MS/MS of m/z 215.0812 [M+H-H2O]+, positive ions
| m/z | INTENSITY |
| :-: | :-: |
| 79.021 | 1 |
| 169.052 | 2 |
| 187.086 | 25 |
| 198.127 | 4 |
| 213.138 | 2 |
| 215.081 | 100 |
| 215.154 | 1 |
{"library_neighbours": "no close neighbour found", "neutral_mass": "232.0848", "candidate_formulas": "C12H12N2O3 (-1.3 ppm), C8H16F3O2P (+2.1 ppm), C7H13ClN6O (+2.4 ppm), C6H13N6O2P (+3.1 ppm), C7H12F4N2O2 (+4.3 ppm); 7 CHNOPSFCl formulas within 5 ppm", "formula": "C12H12N2O3", "fragments": "187.086 C11H11N2O+", "neutral_losses": "CO (carbon monoxide) to 187.086", "rdbe": "8", "groups": "carboxylic acid; benzene ring; pyrimidine", "smiles": "Cn1c(CCC(=O)O)nc(=O)c2ccccc21", "instrument": "Orbitrap ID-X", "collision_energy": "NCE 20"}
